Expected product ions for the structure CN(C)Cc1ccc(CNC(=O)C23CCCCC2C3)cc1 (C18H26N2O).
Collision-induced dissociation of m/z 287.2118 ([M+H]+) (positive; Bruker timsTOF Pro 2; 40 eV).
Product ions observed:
{67.054, 9%} <C5H7+>, {91.054, 6%} <C7H7+>, {93.070, 6%} <C7H9+>, {95.086, 100%} <C7H11+>, {118.066, 4%} <C8H8N+>, {123.081, 42%} <C8H11O+>
Collision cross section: 182.5
